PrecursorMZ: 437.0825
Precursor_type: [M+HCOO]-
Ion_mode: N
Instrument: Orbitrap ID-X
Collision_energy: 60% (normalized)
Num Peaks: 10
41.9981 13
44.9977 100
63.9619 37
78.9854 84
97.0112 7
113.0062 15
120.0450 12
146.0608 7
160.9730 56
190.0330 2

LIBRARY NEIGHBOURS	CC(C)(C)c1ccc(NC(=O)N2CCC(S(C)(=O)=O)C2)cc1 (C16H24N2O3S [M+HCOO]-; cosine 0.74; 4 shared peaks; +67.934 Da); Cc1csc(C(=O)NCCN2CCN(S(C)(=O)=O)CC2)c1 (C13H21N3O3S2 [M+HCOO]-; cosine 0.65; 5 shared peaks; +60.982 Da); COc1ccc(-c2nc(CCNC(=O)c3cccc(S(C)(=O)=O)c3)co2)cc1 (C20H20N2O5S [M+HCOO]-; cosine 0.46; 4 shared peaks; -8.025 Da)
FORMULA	C18H20N2O4S2
FRAGMENTS	160.9730 C5H5O2S2-, 146.0608 C9H8NO-, 120.0450 C7H6NO-, 113.0062 C5H5OS-, 78.9854 CH3O2S-, 63.9619 O2S-, 41.9981 CNO-
DIAGNOSTIC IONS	41.9981 = cyanate
SMILES	CS(=O)(=O)c1csc(C(=O)N2CCC(NC(=O)c3ccccc3)CC2)c1
